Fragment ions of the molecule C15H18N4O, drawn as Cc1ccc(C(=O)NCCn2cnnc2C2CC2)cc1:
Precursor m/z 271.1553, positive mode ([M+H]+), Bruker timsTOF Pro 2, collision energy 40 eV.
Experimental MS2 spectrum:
Strong, >30%	119.0497 162.0920
Medium, 5-30%	91.0552
Collision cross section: 165.5
